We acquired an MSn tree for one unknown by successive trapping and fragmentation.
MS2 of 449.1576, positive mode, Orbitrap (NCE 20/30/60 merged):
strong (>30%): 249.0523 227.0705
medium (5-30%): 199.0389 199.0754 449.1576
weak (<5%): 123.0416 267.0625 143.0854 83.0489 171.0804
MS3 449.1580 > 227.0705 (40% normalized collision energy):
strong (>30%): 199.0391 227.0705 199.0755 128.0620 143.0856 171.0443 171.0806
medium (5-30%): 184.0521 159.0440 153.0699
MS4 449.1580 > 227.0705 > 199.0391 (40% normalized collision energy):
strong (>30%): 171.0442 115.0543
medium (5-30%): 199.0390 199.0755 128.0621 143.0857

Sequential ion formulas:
C24H26NaO7+ -(C10H15NaO4)-> C14H11O3+ -(C2H4)-> C12H7O3+
1. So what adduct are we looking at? [M+Na]+
2. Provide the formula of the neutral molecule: C24H26O7
3. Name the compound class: Furanocoumarins
4. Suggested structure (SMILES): CC=C(C)C(=O)OC1c2c(ccc3ccc(=O)oc23)OC1C(C)(C)OC(=O)C=C(C)C
5. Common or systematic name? 3'-Angeloyloxy-4'-senecioyloxy-2',3'-dihydrooroselol
